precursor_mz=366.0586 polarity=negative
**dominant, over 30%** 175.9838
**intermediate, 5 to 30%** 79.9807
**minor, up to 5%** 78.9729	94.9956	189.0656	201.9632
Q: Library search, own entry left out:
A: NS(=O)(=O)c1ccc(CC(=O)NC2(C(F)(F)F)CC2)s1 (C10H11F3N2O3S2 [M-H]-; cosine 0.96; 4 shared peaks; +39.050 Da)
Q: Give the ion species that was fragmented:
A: [M-H]-
Q: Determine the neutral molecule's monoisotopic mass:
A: 367.0660
Q: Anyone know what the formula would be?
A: C15H17N3O4S2
Q: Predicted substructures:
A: amide, sulfonamide, benzene ring, thiophene
Q: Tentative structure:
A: CCNC(=O)c1ccc(NC(=O)Cc2ccc(S(N)(=O)=O)s2)cc1
Q: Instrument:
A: Orbitrap ID-X
Q: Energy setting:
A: NCE 20
